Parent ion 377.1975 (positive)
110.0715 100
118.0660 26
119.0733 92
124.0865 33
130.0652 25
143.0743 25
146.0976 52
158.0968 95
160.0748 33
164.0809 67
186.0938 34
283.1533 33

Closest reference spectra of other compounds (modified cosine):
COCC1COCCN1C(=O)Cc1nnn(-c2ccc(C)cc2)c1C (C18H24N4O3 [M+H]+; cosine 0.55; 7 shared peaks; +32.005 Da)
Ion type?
[M+H]+
Enter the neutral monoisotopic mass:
376.1899
What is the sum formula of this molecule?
C22H24N4O2
Report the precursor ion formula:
C22H25N4O2+
Any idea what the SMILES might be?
c1ccccc1OCc1cccc(NC2CCN(c3cnn(C)c3)C2=O)c1C
Best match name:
1-(1-methyl-1H-pyrazol-4-yl)-3-{[2-methyl-3-(phenoxymethyl)phenyl]amino}pyrrolidin-2-one
Which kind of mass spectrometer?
Bruker timsTOF Pro 2
Collision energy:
40 eV
Collision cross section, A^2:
219.7
